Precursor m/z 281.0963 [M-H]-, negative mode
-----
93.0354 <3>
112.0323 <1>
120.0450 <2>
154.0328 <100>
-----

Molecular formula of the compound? C13H18N2O3S. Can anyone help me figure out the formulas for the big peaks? 154.0328 C7H8NOS-. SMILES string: CC(=O)NCc1ccc(C(=O)NC2CCCOC2)s1. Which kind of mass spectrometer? Bruker timsTOF Pro 2. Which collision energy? 20 eV. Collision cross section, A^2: 175.3.
